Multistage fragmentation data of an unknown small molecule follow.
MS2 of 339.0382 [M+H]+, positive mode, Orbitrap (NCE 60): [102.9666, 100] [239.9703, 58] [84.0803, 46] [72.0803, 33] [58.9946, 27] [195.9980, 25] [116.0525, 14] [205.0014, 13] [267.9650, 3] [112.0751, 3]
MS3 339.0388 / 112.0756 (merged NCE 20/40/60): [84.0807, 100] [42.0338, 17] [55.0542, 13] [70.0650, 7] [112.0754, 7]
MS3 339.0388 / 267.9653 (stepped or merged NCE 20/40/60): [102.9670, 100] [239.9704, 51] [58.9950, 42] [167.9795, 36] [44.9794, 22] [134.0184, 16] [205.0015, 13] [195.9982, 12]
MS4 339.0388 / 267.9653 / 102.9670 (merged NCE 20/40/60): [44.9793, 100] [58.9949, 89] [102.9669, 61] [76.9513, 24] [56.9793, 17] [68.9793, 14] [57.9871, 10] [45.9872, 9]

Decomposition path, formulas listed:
C15H16ClN2OS2+, minus C9H6ClNS2 gives C6H10NO+
C15H16ClN2OS2+, minus C4H9N gives C11H7ClNOS2+
Molecular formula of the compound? C15H15ClN2OS2. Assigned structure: O=C(CSc1nc(-c2ccc(Cl)cc2)cs1)N1CCCC1. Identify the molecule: 2-[4-(4-Chloro-phenyl)-thiazol-2-ylsulfanyl]-1-(pyrrolidin-1-yl)-ethanone.
